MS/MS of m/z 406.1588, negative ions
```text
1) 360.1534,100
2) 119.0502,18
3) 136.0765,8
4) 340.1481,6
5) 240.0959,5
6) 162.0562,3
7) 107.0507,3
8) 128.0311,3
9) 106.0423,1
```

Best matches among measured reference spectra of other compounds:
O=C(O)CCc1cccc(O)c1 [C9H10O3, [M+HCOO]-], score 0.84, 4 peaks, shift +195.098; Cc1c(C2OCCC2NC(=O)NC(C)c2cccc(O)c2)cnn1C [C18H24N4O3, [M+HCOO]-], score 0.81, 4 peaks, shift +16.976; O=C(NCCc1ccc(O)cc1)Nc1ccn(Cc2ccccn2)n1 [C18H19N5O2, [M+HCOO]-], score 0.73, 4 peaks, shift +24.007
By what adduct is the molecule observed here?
[M+HCOO]-
Possible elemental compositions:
C10H23F3N7O2P (+0.8 ppm), C19H21F2N3O2 (+1.1 ppm), C13H27Cl2F2N5 (-1.6 ppm), C13H24ClN7O3 (-6.4 ppm), C17H20F5N3 (+7.9 ppm); 66 CHNOPSFCl formulas within 10 ppm
What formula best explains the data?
C19H21F2N3O2
Annotated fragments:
360.1534 C19H20F2N3O2-; 136.0765 C8H10NO-; 119.0502 C8H7O-
Tentative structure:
O=C(NCCc1cccc(O)c1)NC1CCN(c2c(F)cccc2F)C1
Instrument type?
Bruker timsTOF Pro 2
Energy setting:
20/40/60 eV combined
Collision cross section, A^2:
195.9
